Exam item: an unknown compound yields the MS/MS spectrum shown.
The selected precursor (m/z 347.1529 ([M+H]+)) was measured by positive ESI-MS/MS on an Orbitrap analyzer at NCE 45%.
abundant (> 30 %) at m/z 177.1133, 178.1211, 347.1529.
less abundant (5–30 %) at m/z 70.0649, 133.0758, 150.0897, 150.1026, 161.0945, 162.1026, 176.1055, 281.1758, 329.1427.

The [M+H]+ assignment implies a neutral mass of 347.1529 - 1.0073 = 346.1456 Da.
Searched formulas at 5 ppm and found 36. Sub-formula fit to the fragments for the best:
C17H22N4O2S -2.1 ppm, 100%
C15H16F2N8 -2.8 ppm, 94%
C10H22N10S2 -4.1 ppm, 94%
Since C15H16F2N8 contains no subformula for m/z 329.1427, and C17H22N4O2S yields C17H21N4OS+, the latter is preferred.
Final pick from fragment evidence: C17H22N4O2S, at -2.1 ppm, RDBE 9.
Reading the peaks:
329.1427 C17H21N4OS+, loss of water (H2O)
178.1211 C9H14N4+, loss of C8H9O2S
177.1133 C9H13N4+, loss of C8H10O2S
176.1055 C9H12N4+, loss of C8H11O2S
161.0945 C9H11N3+, loss of C8H12NO2S
133.0758 C8H9N2+, loss of C9H14N2O2S
70.0649 C4H8N+, loss of C13H15N3O2S; pyrrolinium (proline/pyrrolidine immonium)
Product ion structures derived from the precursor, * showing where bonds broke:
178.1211 *NCc1nccc(N2CCCC2)n1
177.1133 *NCc1nccc(N2CCCC2)n1
176.1055 *NCc1nccc(N2CCCC2)n1
161.0945 *Cc1nccc(N2CCCC2)n1
We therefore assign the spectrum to CCc1ccc(S(=O)(=O)NCc2nccc(N3CCCC3)n2)cc1, a compound of formula C17H22N4O2S.
